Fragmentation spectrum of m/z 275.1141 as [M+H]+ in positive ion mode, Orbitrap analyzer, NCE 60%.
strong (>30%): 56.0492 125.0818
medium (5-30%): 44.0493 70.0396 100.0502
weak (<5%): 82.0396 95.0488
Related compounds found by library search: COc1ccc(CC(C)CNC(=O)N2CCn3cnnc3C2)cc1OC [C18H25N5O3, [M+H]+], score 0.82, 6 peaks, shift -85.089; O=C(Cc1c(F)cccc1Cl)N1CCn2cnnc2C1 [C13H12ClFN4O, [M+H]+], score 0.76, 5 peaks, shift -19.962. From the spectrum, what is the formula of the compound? C13H14N4O3. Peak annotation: 125.0818 C5H9N4+, 70.0396 C2H4N3+, 56.0492 C3H6N+. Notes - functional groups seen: amide, phenol, methoxy, benzene ring. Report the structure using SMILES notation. COc1ccc(O)c(C(=O)N2CCn3cnnc3C2)c1.
